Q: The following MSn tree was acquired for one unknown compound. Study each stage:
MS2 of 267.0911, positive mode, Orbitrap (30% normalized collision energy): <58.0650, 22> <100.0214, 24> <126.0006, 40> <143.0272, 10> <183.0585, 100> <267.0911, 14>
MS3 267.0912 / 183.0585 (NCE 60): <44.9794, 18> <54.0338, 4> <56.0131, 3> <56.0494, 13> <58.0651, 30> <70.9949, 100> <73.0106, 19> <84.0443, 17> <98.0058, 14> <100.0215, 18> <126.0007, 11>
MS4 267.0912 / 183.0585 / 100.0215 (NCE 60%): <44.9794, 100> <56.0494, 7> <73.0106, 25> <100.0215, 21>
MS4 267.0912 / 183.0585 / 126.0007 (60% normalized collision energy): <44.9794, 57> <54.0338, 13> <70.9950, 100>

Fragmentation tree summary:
C11H15N4O2S+, minus C3H4N2O gives C8H11N2OS+, minus C4H5NO gives C4H6NS+
C11H15N4O2S+, minus C3H4N2O gives C8H11N2OS+, minus C3H7N gives C5H4NOS+
Question: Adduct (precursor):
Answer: [M+H]+
Question: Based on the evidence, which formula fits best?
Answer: C11H14N4O2S
Question: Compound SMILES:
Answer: CC(C)(NC(=O)c1scnc1C)c1noc(C)n1
